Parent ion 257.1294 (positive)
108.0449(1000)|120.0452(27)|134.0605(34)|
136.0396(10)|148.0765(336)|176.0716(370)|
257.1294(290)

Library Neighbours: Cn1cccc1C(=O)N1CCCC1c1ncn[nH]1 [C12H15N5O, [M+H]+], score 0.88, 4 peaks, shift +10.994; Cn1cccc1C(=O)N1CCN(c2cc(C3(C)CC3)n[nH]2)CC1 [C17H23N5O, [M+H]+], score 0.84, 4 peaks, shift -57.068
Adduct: [M+H]+
Candidate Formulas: C9H22Cl2N4 (-0.1 ppm), C12H17FN2O3 (-0.8 ppm), C14H21ClO2 (-3.5 ppm), C15H16N2O2 (+3.7 ppm), C8H13FN8O (+9.7 ppm); 19 CHNOPSFCl formulas within 10 ppm
Formula: C15H16N2O2
Rdbe: 9
Groups: amide, benzene ring
Smiles: CC1CN(C(=O)c2ccn(C)c2)c2ccccc2O1
Instrument: Bruker timsTOF Pro 2
Collision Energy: 20 eV
Ccs: 155.5
